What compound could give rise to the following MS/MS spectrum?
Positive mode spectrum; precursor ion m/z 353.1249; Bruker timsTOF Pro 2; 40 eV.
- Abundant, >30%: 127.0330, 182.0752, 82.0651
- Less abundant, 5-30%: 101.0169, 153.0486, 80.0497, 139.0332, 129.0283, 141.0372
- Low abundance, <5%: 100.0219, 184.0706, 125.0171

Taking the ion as [M+H]+, the neutral mass is 353.1249 - 1.0073 = 352.1176 Da.
Elemental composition C16H18F2N4OS (+1.9 ppm, RDBE 9), picked from 91 formulas within 10 ppm.
Working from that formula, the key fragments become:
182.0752 C8H12N3S+, loss of C8H7F2NO
153.0486 C7H9N2S+, loss of C9H10F2N2O
127.0330 C5H7N2S+, loss of C11H12F2N2O
101.0169 C3H5N2S+, loss of C13H14F2N2O
82.0651 C5H8N+, loss of C11H11F2N3OS
Annotated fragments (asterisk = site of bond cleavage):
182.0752 *CN1CCN(c2nccs2)CC1
153.0486 *CCN(CC*)c1nccs1
101.0169 *N(*)c1nccs1
Pretty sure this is N1(CCC(=O)Nc2ccc(F)c(F)c2)CCN(c2nccs2)CC1 - formula checks out as C16H18F2N4OS.
Some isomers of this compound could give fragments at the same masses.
